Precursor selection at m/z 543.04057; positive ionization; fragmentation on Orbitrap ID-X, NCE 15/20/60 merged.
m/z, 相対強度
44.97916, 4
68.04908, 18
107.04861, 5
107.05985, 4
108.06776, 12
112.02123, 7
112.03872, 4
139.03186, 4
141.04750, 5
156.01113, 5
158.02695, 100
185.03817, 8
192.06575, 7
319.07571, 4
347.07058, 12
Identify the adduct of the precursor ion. [M+H]+. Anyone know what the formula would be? C18H18N6O8S3. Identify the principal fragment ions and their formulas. 158.02695 C6H8NO2S+; 156.01113 C6H6NO2S+; 112.02123 C5H6NS+; 107.04861 C7H7O+; 44.97916 CHS+. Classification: Lactams / Beta lactams. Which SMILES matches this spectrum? O=C(O)C1=C(CSc2nnnn2CS(=O)(=O)O)CSC2C(NC(=O)C(O)c3ccccc3)C(=O)N12. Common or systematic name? Cefonicid.
